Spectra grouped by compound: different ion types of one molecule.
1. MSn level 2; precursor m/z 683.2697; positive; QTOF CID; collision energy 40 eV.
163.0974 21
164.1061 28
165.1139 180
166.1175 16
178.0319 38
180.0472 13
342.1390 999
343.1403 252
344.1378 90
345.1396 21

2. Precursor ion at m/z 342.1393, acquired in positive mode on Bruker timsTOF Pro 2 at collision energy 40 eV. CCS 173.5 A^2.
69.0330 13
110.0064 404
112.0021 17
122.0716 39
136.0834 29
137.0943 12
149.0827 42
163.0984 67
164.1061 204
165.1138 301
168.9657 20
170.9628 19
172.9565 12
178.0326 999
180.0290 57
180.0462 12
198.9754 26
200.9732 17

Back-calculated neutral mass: 341.1312 from 683.2697 as [2M+H]+; 341.1320 from 342.1393 as [M+H]+.
{"formula": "C17H19N5OS", "fragments": "from the [2M+H]+ precursor, 342.1390 C17H20N5OS+, 178.0319 C9H8NOS+, 165.1139 C8H13N4+", "smiles": "c1(-c2nc(CN3CCn4c(nnc4C4CC4)C3)c(C)o2)ccsc1"}
